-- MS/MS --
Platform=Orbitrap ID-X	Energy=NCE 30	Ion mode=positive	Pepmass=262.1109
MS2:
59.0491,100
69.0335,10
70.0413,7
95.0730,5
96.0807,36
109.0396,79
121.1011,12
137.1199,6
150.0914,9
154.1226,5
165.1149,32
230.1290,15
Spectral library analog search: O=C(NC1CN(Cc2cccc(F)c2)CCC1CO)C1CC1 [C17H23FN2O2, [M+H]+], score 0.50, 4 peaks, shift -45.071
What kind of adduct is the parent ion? [M+H]+
What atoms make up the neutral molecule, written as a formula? C11H19NO4S
